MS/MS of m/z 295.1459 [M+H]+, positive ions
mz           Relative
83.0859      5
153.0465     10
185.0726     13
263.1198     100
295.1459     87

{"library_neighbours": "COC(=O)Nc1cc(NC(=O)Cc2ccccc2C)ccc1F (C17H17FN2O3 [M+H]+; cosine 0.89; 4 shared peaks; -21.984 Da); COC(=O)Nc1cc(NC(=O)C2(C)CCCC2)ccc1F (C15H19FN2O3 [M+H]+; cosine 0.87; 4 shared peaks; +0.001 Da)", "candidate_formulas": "C15H19FN2O3 (+2.2 ppm), C14H24ClFO3 (-4.0 ppm), C15H22ClF3 (+8.2 ppm); 25 CHNOPSFCl formulas within 10 ppm", "formula": "C15H19FN2O3", "smiles": "N(C(=O)C1CCCCC1)c1ccc(F)c(NC(=O)OC)c1", "instrument": "Bruker timsTOF Pro 2", "collision_energy": "20 eV", "ccs": "170.9"}
